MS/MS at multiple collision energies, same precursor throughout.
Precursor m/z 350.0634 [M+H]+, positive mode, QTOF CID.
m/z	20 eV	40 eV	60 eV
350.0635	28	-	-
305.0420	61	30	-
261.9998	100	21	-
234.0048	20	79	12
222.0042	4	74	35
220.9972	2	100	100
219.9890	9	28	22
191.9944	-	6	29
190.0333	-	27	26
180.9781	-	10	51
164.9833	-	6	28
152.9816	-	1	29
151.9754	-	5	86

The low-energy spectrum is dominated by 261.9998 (C12H8NO2S2+), the high-energy spectrum by 220.9972 (C10H7NOS2+).
1. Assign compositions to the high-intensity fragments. 305.0420 C14H13N2O2S2+, 261.9998 C12H8NO2S2+, 234.0048 C11H8NOS2+, 222.0042 C10H8NOS2+, 220.9972 C10H7NOS2+, 219.9890 C10H6NOS2+, 191.9944 C9H6NS2+
2. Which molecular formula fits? C15H15N3O3S2
3. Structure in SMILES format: c1csc2c1c(OCC(=O)NC(C)C(N)=O)cc1sc(C)nc12
